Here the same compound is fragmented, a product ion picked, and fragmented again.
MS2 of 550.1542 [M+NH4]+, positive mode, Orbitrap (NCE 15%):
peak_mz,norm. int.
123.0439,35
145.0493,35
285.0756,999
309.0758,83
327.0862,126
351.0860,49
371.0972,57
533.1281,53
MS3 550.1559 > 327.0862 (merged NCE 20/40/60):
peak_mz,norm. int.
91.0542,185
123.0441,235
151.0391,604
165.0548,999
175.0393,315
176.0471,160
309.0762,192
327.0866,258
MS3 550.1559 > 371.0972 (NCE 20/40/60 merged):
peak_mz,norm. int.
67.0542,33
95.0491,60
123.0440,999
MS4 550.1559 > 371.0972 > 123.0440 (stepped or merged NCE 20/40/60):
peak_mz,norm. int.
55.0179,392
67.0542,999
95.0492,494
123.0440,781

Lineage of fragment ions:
C25H28NO13+ -(C7H13NO7)-> C18H15O6+
C25H28NO13+ -(C9H9NO3)-> C16H19O10+ -(C9H12O8)-> C7H7O2+
- Formula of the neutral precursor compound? C25H24O13
- Predicted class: Isoflavonoids / Furanoisoflavonoids
- Compound: (-)-Maackiain-3-O-glucosyl-6''-O-malonate
- Structure, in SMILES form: O=C(O)CC(=O)OCC1OC(Oc2ccc3c(c2)OCC2c4cc5c(cc4OC32)OCO5)C(O)C(O)C1O
- Natural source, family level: Fabaceae
